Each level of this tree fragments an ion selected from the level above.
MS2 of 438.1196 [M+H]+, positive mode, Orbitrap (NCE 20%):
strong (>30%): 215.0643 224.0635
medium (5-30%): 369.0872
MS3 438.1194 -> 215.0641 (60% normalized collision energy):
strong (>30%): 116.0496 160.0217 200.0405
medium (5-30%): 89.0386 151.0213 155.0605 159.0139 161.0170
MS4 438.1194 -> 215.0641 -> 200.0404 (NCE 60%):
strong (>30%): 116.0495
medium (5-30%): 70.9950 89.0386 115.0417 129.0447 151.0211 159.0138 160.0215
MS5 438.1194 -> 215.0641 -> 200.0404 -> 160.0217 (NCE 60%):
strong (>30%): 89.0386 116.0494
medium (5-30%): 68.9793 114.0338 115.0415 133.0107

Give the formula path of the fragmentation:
C22H18F2N5OS+ -(C10H7F2N3O)-> C12H11N2S+ -(CH3)-> C11H8N2S+ -(C2H2N)-> C9H6NS+
Q: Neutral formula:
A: C22H17F2N5OS
Q: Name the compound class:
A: Benzene and substituted derivatives / Phenylpropanes
Q: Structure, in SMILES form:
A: CC(c1nc(-c2ccc(C#N)cc2)cs1)C(O)(Cn1cncn1)c1ccc(F)cc1F
Q: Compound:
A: Ravuconazole
